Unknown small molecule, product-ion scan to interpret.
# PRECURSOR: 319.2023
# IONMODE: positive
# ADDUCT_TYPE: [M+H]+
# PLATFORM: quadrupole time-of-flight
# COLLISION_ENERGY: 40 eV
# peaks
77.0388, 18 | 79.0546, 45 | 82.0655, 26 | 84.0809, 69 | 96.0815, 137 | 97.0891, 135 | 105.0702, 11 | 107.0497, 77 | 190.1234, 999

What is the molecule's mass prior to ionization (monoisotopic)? 318.1943. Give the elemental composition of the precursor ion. C18H27N2O3+. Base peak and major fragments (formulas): 190.1234 C12H16NO+, 107.0497 C7H7O+, 97.0891 C6H11N+, 96.0815 C6H10N+, 84.0809 C5H10N+. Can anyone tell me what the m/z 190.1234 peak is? C12H16NO+. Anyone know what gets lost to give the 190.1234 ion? C6H11NO2. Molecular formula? C18H26N2O3. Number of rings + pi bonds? 7. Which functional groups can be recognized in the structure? amide; tertiary amine; benzene ring; pyrrolidine. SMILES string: O=C(CN1CCCC1COc1ccccc1)NCC1CCCO1. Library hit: N-[(oxolan-2-yl)methyl]-2-[2-(phenoxymethyl)pyrrolidin-1-yl]acetamide.
